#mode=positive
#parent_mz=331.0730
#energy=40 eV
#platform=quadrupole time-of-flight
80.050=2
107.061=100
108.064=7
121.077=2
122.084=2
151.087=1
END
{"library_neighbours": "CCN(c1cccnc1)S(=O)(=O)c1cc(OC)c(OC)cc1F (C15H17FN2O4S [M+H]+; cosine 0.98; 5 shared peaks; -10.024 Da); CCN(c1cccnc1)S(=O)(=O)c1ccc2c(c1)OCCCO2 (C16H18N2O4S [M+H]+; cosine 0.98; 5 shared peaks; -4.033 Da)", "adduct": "[M+H]+", "candidate_formulas": "C9H8F6N6O (-2.0 ppm), C14H13F3N2O2S (+2.2 ppm), C11H17F2O7P (-6.9 ppm), C15H14F3O3P (+7.4 ppm), C9H11F5N6S (-8.7 ppm); 98 CHNOPSFCl formulas within 10 ppm", "formula": "C14H13F3N2O2S", "precursor_ion": "C14H14F3N2O2S+", "smiles": "CCN(c1cccnc1)S(=O)(=O)c1cccc(C(F)(F)F)c1"}
